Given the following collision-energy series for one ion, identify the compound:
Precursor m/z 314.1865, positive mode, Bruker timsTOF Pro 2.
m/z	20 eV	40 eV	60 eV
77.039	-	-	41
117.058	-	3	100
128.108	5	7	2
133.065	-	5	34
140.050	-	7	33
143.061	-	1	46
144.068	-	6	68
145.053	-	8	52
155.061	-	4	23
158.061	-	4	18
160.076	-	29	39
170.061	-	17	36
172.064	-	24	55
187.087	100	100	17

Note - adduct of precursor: [M+H]+. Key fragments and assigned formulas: 187.087 C11H11N2O+, 172.064 C10H8N2O+, 170.061 C11H8NO+, 158.061 C10H8NO+, 155.061 C10H7N2+, 144.068 C9H8N2+, 143.061 C9H7N2+, 140.050 C10H6N+. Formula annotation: C18H23N3O2. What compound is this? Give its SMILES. COc1ccc(-c2n[nH]cc2CN2CCOC(C3CC3)C2)cc1.
